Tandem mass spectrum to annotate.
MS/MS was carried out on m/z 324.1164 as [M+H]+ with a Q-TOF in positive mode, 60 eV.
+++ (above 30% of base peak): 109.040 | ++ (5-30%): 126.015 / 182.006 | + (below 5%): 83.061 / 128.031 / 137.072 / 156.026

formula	C15H15F2N3O3
smiles	CCn1nc(C)cc1C(=O)Nc1cc(F)c(F)cc1C(=O)OC
